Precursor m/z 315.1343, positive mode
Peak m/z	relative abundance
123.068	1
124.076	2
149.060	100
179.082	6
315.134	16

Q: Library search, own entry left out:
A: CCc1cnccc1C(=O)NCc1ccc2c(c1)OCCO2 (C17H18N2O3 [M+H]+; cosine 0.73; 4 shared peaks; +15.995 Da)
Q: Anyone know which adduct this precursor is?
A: [M+H]+
Q: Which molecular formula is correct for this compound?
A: C17H18N2O4
Q: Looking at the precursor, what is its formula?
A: C17H19N2O4+
Q: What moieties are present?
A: methoxy; urea; benzene ring
Q: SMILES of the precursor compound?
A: N(C(=O)NCc1cccc2c1OCCO2)c1ccc(OC)cc1
Q: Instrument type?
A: Bruker timsTOF Pro 2
Q: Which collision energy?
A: 20 eV
Q: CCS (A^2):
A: 174.6
